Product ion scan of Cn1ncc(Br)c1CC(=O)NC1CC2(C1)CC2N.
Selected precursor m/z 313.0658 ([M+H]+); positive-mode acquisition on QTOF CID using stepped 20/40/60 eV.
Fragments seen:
mass | 77.0388 | 79.0551 | 80.0500 | 81.0566 | 84.0815 | 93.0453 | 94.0532 | 94.0670 | 95.0610 | 96.0814 | 110.0610 | 122.0475 | 172.9713 | 174.9865 | 200.9661 | 258.0245 | 284.0401 | 313.0669
rel. int. | 8.5 | 5.9 | 3.2 | 4.8 | 28.3 | 4.3 | 6.1 | 5.2 | 5.4 | 40.8 | 2.1 | 17.4 | 66.8 | 3.7 | 30.4 | 19.4 | 100.0 | 15.5
label | C6H5+ | C6H7+ | C5H6N+ | C5H7N+ | C5H10N+ | C5H5N2+ | C5H6N2+ | C6H8N+ | C5H7N2+ | C6H10N+ | C6H8NO+ | C6H6N2O+ | C5H6BrN2+ | C5H8BrN2+ | C6H6BrN2O+ | C9H13BrN3O+ | C11H15BrN3O+ | C12H18BrN4O+
CCS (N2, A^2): 165.3
